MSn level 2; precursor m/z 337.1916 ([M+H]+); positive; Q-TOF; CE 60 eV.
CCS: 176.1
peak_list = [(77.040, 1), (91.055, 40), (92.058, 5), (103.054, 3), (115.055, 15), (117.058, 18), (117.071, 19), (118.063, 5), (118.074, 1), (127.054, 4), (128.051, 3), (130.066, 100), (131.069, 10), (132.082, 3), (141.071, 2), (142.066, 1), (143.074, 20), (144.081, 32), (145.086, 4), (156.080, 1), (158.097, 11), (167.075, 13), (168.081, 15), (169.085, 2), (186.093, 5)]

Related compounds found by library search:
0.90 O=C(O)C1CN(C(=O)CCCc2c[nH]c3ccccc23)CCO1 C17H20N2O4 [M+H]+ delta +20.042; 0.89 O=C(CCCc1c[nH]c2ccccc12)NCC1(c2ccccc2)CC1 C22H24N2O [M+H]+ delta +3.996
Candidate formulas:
C21H24N2O2 (+1.6 ppm), C18H28ClF3 (+3.5 ppm), C20H29ClO2 (-3.8 ppm), C16H30FO4P (-6.7 ppm); 31 CHNOPSFCl formulas within 10 ppm
Based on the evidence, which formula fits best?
C21H24N2O2
Precursor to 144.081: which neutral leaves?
C11H15NO2
Can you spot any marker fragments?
130.066 = indolylmethyl (quinolinium), 91.055 = benzyl/tropylium
How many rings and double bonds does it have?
11
Structure, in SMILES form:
O=C(CCCc1c[nH]c2ccccc12)NCC(O)Cc1ccccc1
